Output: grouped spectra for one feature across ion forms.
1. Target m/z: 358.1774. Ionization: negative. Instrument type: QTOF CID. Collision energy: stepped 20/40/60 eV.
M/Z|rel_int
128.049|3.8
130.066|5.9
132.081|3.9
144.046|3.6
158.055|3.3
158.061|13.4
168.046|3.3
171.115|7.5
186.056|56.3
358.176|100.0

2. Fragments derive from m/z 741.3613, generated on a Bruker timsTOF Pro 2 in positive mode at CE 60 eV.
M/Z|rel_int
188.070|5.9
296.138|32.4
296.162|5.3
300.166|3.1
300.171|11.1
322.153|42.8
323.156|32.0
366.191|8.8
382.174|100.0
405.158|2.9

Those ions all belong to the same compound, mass 359.1847 from 358.1774 as [M-H]-, 359.1860 from 741.3613 as [2M+Na]+.
Formula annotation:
C19H25N3O4
Key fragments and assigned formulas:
from the [M-H]- precursor, 186.056 C11H8NO2-, 171.115 C8H15N2O2-, 158.061 C10H8NO-, 132.081 C9H10N-, 130.066 C9H8N-
Report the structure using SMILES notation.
CC(CC(=O)O)N1CCN(C(=O)CN2C(=O)CCc3ccccc32)CC1
